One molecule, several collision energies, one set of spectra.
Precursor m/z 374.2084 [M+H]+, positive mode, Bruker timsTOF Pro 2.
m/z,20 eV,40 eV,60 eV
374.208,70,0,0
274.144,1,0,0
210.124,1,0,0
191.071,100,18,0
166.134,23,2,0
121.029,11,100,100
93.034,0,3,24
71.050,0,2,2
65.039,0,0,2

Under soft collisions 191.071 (C11H11O3+) leads; under hard collisions 121.029 (C7H5O2+) leads.
FRAGMENTS	191.071 C11H11O3+, 166.134 C9H16N3+, 121.029 C7H5O2+, 93.034 C6H5O+
FORMULA	C20H27N3O4
SMILES	O=C(c1ccc(OC2CCOC2)cc1)N1CCC(N2CCCNC2=O)CC1
